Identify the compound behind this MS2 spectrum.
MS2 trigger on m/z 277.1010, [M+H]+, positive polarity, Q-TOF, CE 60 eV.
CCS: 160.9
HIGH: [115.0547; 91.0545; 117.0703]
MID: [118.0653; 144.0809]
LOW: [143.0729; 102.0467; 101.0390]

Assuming [M+H]+, what neutral mass results? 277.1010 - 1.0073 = 276.0937 Da.
Within 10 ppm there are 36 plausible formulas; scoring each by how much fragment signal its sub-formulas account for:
C12H10F2N6 +0.8 ppm, 100%
C14H16N2O2S +1.7 ppm, 100%
C9H11F3N6O -3.3 ppm, 100%
C7H13FN8OS +7.3 ppm, 100%
C14H13FN2O3 +9.8 ppm, 100%
Tie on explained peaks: C14H16N2O2S vs C12H10F2N6. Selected C14H16N2O2S at +1.7 ppm, RDBE 8.
Reading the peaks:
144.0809 C10H10N+, loss of C4H7NO2S
143.0729 C10H9N+, loss of C4H8NO2S
118.0653 C8H8N+, loss of C6H9NO2S
91.0545 C7H7+, loss of C7H10N2O2S
Which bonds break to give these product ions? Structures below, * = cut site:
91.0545 *c1ccc(C)cc1
Assigned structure CNC(=O)CSCc1coc(-c2ccc(C)cc2)n1; molecular formula C14H16N2O2S.
